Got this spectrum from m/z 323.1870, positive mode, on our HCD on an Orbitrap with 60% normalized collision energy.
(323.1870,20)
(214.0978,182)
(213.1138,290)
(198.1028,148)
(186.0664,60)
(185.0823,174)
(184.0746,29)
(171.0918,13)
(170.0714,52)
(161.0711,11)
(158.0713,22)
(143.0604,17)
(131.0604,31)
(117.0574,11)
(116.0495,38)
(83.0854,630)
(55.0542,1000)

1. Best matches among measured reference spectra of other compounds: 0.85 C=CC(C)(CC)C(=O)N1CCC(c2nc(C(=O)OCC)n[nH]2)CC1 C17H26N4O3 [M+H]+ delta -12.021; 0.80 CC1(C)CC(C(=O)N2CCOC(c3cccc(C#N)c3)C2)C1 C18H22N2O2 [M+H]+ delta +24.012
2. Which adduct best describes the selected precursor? [M+H]+
3. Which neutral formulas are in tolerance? C19H22N4O (+1.1 ppm), C9H20F2N10O (+2.4 ppm), C19H30S2 (+2.6 ppm); 12 CHNOPSFCl formulas within 5 ppm
4. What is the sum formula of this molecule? C19H22N4O
5. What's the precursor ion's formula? C19H23N4O+
6. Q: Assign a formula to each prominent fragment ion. 213.1138 C12H13N4+, 185.0823 C10H9N4+, 131.0604 C8H7N2+, 83.0854 C6H11+, 55.0542 C4H7+
7. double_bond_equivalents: 11
8. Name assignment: 5-cyclohexyl-3-[3-(1-ethyl-1H-pyrazol-5-yl)phenyl]-1,2,4-oxadiazole
9. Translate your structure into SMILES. CCn1nccc1-c1cccc(-c2noc(C3CCCCC3)n2)c1
